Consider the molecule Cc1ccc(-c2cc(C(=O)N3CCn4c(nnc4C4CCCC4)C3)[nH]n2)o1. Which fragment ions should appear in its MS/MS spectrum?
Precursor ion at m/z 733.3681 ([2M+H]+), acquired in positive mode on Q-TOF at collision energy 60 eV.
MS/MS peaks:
peak_mz    rel. int.
=====================
138.1043   4.5
150.1046   2.1
175.0516   2.7
193.1448   18.5
367.1883   100.0
